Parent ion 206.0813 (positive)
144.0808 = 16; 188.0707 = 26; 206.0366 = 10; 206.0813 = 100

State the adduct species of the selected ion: [M+H]+. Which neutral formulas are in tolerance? C11H11NO3 (+0.6 ppm), C6H12ClN5O (+4.8 ppm), C8H12FNO4 (-4.9 ppm); 4 CHNOPSFCl formulas within 5 ppm. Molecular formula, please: C11H11NO3. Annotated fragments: 188.0707 C11H10NO2+, 144.0808 C10H10N+. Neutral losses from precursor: H2O (water) to 188.0707. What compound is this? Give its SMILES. O=C1CCCc2cc(C(=O)O)ccc2N1. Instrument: Orbitrap ID-X. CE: NCE 20%.
